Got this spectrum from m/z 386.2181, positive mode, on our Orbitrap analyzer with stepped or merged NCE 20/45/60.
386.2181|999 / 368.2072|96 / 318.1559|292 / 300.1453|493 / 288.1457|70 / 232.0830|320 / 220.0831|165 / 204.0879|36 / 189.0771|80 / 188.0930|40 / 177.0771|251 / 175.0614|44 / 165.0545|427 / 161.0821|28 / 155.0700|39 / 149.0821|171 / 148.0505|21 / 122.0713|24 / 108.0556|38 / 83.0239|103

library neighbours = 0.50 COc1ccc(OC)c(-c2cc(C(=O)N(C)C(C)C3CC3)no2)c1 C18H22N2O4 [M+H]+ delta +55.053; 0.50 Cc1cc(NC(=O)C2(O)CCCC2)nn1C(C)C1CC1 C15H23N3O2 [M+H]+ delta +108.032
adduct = [M+H]+
candidate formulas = C15H28ClN9O (+0.8 ppm), C20H27N5O3 (-1.5 ppm), C19H35Cl2F2N (-1.7 ppm), C13H33ClN7O2P (-3.5 ppm), C17H28FN5O4 (-4.4 ppm); 26 CHNOPSFCl formulas within 5 ppm
formula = C20H27N5O3
fragments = 318.1559 C15H20N5O3+; 300.1453 C15H18N5O2+; 232.0830 C10H10N5O2+
rdbe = 10
smiles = Cc1cn2c3c(=O)n(CC(=O)C(C)(C)C)c(=O)n(C)c3nc2n1C1CCCC1
